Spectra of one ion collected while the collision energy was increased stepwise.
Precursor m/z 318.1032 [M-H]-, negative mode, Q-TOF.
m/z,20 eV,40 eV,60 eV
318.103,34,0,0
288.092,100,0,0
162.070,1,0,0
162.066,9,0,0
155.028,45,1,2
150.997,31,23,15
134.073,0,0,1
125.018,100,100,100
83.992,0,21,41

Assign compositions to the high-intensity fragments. 288.092 C13H14N5OS-, 155.028 C6H7N2OS-, 150.997 C6H3N2OS-, 125.018 C5H5N2S-, 83.992 C3H2NS-
Formula: C14H17N5O2S
Enter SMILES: O=C(Nc1nc2c(s1)COCC2)NC1CCc2[nH]ncc2C1
